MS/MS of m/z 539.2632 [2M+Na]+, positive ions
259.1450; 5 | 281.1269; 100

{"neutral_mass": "258.1368", "formula": "C15H18N2O2", "fragments": "281.1269 C15H18N2NaO2+", "instrument": "Bruker timsTOF Pro 2", "collision_energy": "20 eV", "ccs": "227.2"}
